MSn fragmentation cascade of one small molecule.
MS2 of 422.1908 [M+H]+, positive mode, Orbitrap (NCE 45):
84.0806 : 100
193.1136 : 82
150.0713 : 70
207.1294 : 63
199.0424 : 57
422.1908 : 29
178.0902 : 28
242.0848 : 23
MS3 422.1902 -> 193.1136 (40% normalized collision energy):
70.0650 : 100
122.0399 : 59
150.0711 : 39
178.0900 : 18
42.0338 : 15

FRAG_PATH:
C21H29FN3O3S+ -(C10H15NO3S)-> C11H14FN2+
FORMULA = C21H28FN3O3S
SMILES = CCCOc1ccc(S(=O)(=O)NCCN2CCN(c3ccc(F)cc3)CC2)cc1
